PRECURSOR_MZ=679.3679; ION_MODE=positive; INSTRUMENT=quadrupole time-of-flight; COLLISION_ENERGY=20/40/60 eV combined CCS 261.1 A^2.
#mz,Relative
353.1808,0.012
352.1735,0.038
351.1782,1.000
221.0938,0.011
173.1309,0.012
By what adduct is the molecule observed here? [2M+Na]+
Deduce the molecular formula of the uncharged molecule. C18H24N4O2
What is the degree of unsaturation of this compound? 9
Canonical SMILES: CCc1c(C(=O)N2CC3CCCC3(c3nc(C)no3)C2)ccn1C
